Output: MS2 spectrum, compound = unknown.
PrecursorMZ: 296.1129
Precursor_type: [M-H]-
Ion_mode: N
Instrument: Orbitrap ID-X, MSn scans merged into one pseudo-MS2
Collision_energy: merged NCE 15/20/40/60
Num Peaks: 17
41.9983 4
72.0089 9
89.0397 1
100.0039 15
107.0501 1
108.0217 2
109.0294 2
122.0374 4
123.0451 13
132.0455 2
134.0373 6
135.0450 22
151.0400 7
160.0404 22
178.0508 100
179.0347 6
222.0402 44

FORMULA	C14H19NO6
SMILES	CC(C)(C)OC(=O)NC(Cc1ccc(O)c(O)c1)C(=O)O
